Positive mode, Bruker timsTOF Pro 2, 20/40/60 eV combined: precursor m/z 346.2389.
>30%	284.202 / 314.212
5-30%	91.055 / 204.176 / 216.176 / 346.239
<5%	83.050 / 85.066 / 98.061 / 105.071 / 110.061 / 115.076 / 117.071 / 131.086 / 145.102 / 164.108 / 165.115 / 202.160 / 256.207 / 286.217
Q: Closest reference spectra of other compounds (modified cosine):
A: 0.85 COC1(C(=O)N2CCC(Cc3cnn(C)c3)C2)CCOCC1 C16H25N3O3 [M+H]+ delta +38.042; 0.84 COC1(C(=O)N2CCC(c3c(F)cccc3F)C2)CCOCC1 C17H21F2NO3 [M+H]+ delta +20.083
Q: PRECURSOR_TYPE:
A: [M+H]+
Q: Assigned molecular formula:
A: C21H31NO3
Q: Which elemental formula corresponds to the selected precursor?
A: C21H32NO3+
Q: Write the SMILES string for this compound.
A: COC1(C(=O)N2CCCC(CCCc3ccccc3)C2)CCOCC1
